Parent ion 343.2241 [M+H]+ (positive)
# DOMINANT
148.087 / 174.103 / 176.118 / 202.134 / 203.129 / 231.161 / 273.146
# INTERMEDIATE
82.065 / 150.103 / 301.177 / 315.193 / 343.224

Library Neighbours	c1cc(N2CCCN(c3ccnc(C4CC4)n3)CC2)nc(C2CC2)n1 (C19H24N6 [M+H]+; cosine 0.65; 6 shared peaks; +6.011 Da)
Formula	C18H26N6O
Fragments	231.161 C13H19N4+, 203.129 C11H15N4+, 176.118 C10H14N3+, 174.103 C10H12N3+, 148.087 C8H10N3+
Groups	tertiary amine, piperazine, pyrimidine
Smiles	CC(C)c1noc(CN2CCN(c3cc(C4CCC4)ncn3)CC2)n1
Instrument	Orbitrap ID-X
Collision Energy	45% (normalized)
